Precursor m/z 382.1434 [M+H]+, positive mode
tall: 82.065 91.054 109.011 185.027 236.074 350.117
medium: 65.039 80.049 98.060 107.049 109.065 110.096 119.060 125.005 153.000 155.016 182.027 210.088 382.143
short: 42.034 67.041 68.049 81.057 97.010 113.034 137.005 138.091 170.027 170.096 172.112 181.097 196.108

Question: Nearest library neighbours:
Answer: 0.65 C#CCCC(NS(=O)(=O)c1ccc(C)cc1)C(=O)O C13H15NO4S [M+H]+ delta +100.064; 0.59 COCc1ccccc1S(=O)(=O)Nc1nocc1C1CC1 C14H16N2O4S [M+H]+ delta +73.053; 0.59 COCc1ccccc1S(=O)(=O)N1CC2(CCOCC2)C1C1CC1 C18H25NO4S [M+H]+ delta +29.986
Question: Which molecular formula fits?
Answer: C17H23N3O5S
Question: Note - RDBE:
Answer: 8
Question: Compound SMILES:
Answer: COCc1ccccc1S(=O)(=O)N1CCC(C2(C)NC(=O)NC2=O)CC1
Question: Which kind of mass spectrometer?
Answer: Orbitrap ID-X, MSn scans merged into one pseudo-MS2
Question: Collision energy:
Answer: stepped or merged NCE 20/30/40/60
